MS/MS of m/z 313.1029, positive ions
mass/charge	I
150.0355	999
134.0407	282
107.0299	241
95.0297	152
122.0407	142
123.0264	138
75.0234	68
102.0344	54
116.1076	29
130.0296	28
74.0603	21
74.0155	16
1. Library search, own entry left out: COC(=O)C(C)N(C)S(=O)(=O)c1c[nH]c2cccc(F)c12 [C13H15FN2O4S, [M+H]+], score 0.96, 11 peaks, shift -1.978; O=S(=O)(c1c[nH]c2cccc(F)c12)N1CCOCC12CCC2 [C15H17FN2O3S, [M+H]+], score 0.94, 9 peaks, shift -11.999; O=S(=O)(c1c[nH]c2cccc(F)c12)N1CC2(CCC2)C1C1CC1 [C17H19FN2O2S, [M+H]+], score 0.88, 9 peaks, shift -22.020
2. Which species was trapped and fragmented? [M+H]+
3. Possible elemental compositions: C11H18F2N2O4S (+0.3 ppm), C14H17FN2O3S (+3.9 ppm), C12H19F3N2S2 (+4.6 ppm), C11H21FN2O3S2 (-6.9 ppm), C9H15F3N6OS (-7.7 ppm); 59 CHNOPSFCl formulas within 10 ppm
4. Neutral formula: C14H17FN2O3S
5. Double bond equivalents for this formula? 7
6. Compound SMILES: CC1COCCN(S(=O)(=O)c2c[nH]c3cccc(F)c23)C1
7. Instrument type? Bruker timsTOF Pro 2
8. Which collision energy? 60 eV
